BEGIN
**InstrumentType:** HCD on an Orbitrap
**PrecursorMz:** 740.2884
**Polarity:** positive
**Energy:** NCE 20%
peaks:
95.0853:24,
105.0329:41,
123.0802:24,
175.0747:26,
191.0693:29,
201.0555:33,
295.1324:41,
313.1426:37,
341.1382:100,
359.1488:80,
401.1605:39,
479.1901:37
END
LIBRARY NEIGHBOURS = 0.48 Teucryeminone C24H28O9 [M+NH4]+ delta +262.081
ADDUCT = [M+NH4]+
FORMULA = C38H42O14
PRECURSOR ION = C38H46NO14+
FRAGMENTS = 479.1901 C24H31O10+; 105.0329 C7H5O+
SMILES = C=C1C(OC(=O)c2ccccc2)C(O)C(=O)C(C)(C)C2OC2C(C)C(=O)C2(OC(C)=O)C(C1OC(=O)c1ccccc1)C(OC(C)=O)C(C)(O)C2O
NAME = Kansuinine B
REPORTED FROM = Euphorbia kansui
